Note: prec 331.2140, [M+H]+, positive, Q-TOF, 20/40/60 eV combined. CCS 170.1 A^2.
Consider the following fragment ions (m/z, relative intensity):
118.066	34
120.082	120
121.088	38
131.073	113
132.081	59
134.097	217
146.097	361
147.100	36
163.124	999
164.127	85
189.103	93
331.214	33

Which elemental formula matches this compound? C18H26N4O2
Output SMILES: CC(=O)N1CCC(NC(=O)N2CCN(C)c3ccccc3C2)CC1
